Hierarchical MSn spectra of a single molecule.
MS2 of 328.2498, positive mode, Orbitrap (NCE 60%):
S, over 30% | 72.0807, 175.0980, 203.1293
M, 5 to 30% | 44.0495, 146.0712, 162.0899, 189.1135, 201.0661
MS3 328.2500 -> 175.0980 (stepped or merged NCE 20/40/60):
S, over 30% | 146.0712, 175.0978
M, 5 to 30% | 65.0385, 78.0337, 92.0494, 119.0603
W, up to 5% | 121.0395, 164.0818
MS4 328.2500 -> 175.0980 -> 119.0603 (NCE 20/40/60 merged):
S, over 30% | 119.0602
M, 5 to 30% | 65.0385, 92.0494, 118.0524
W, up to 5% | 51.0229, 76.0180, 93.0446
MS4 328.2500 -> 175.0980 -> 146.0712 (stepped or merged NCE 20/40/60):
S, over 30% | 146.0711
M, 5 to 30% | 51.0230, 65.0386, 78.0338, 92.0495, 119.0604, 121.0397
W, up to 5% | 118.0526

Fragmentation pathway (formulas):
C19H30N5+ -(C10H19N)-> C9H11N4+ -(C2H4N2)-> C7H7N2+
C19H30N5+ -(C10H19N)-> C9H11N4+ -(CH3N)-> C8H8N3+
ADDUCT: [M+H]+
FORMULA: C19H29N5
SMILES: Cc1c(C)n(C2CCCC2)c2ncnc(N3CCCN(C)CC3)c12
